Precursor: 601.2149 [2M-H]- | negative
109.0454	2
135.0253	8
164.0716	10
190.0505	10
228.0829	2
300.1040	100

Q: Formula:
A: C17H16FNO3
Q: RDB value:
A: 10
Q: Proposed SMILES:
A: O=C(O)CCc1ccc(NC(=O)Cc2ccc(F)cc2)cc1
Q: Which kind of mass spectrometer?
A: Bruker timsTOF Pro 2
Q: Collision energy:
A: stepped 20/40/60 eV
Q: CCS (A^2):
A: 230.8
